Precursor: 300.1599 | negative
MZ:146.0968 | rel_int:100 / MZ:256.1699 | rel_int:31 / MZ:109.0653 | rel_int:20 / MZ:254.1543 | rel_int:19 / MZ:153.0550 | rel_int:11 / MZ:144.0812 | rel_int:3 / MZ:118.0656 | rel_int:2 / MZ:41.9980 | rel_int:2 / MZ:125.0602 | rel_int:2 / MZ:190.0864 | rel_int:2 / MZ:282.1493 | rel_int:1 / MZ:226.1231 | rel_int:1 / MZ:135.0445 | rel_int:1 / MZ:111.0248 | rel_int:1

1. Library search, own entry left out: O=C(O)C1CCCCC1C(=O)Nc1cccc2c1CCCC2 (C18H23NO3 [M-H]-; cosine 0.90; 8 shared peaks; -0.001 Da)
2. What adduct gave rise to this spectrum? [M-H]-
3. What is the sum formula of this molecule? C18H23NO3
4. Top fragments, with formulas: 256.1699 C17H22NO-, 146.0968 C10H12N-, 109.0653 C7H9O-
5. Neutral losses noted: CO2 (carbon dioxide) to 256.1699
6. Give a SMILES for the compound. O=C(O)C1CCCCC1C(=O)Nc1ccc2c(c1)CCCC2
7. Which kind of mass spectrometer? Orbitrap ID-X
8. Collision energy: NCE 60%
